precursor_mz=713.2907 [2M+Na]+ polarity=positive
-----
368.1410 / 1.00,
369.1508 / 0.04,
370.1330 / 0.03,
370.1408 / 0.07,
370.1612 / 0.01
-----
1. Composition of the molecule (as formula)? C18H23N3O2S
2. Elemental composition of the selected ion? C36H46N6NaO4S2+
3. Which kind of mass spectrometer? Bruker timsTOF Pro 2
4. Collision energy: 20 eV
5. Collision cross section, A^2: 265.8
